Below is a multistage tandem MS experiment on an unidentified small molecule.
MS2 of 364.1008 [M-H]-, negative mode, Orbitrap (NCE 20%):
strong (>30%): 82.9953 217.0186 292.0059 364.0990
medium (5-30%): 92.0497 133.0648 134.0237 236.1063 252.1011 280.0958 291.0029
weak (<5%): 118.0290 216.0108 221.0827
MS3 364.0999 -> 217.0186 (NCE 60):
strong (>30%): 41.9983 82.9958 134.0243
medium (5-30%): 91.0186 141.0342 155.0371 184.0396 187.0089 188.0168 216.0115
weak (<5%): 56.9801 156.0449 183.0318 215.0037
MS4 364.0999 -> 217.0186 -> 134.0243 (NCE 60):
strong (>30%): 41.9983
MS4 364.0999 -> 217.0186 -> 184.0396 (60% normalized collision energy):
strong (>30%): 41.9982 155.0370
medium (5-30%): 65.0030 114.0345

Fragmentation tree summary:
C21H18NO3S- -(C10H11O)-> C11H7NO2S- -(C4H3S)-> C7H4NO2-
C21H18NO3S- -(C10H11O)-> C11H7NO2S- -(HS)-> C11H6NO2-
Which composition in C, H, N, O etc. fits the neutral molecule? C21H19NO3S. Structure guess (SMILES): Cc1ccc(C(=O)COc2cccc(NC(=O)c3cccs3)c2)cc1C.
